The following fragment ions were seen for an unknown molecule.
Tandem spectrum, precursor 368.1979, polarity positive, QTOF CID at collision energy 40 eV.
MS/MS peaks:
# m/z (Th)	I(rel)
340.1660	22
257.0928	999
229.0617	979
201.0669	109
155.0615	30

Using [M+H]+, the arithmetic 368.1979 - 1.0073 gives 367.1906 Da for M.
Against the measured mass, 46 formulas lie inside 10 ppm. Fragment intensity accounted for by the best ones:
C18H26FN3O4 -0.3 ppm, 100%
C14H25N9OS +0.9 ppm, 100%
C19H30NO4P -1.7 ppm, 100%
C21H25N3O3 +2.8 ppm, 100%
Tie-break: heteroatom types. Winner C21H25N3O3 (+2.8 ppm, RDBE 11); runner-up C18H26FN3O4 needs more element kinds.
Which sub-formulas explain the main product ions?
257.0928 C14H13N2O3+, loss of C7H13N
229.0617 C12H9N2O3+, loss of C9H17N
201.0669 C11H9N2O2+, loss of C10H17NO
Proposed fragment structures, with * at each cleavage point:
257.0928 *C(=O)c1ccc(-n2ncc(C(=O)OCC)c2C)cc1
229.0617 *OC(=O)c1cnn(-c2ccc(C(*)=O)cc2)c1C
201.0669 *OC(=O)c1cnn(-c2ccc(*)cc2)c1C
Solution: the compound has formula C21H25N3O3 and SMILES CCOC(=O)c1cnn(-c2ccc(C(=O)N3CCCC4(CC4)C3)cc2)c1C.
